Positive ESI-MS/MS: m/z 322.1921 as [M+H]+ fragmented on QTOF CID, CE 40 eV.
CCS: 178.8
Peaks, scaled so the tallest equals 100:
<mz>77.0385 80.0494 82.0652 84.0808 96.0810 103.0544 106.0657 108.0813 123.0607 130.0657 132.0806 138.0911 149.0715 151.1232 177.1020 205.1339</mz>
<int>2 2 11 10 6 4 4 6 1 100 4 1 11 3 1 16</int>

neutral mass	321.1841
formula	C20H23N3O
smiles	n1(C2CCN(C(=O)CCn3ccc4ccccc43)CC2)cccc1
